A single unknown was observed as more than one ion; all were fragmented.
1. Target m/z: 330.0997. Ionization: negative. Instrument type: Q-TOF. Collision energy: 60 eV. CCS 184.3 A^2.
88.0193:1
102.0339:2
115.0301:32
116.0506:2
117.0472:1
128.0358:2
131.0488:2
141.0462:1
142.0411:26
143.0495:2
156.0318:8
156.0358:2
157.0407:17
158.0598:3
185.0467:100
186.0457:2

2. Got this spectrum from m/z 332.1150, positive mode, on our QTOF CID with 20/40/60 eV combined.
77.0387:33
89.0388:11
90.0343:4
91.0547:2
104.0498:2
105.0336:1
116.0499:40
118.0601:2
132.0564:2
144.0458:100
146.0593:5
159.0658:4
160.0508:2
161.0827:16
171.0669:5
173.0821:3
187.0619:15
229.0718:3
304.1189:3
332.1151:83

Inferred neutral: 331.1070 from 330.0997 as [M-H]-, 331.1077 from 332.1150 as [M+H]+
Neutral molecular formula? C18H13N5O2. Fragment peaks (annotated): from the [M+H]+ precursor, 187.0619 C9H7N4O+, 161.0827 C8H9N4+, 144.0458 C9H6NO+, 116.0499 C8H6N+, 77.0387 C6H5+. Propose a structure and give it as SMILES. O=C(Nc1cccc(-c2nnc[nH]2)c1)c1cc(-c2ccccc2)no1. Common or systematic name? 3-phenyl-N-[3-(4H-1,2,4-triazol-3-yl)phenyl]-1,2-oxazole-5-carboxamide.
